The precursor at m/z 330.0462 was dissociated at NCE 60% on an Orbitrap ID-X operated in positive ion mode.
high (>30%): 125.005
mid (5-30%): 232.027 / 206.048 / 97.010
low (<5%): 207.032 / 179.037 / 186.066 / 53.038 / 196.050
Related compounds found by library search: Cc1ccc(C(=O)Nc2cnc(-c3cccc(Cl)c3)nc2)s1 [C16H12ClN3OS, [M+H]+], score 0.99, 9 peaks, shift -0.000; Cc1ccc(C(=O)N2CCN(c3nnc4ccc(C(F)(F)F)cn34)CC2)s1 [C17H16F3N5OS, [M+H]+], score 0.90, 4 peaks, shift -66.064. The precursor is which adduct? [M+H]+. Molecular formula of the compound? C16H12ClN3OS. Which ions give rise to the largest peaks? 232.027 C11H7ClN3O+; 206.048 C10H9ClN3+; 125.005 C6H5OS+; 97.010 C5H5S+. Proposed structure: Cc1ccsc1C(=O)Nc1cnc(-c2ccc(Cl)cc2)nc1.
